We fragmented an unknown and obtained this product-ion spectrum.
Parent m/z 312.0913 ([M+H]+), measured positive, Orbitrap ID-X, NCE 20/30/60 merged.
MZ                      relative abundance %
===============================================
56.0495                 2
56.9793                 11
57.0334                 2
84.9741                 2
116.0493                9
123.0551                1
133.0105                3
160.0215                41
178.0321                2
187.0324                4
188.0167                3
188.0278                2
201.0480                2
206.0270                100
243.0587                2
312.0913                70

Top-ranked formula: C15H13N5OS. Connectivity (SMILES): c1cnn(C2CN(C(=O)c3csc(-c4ccccc4)n3)C2)n1.
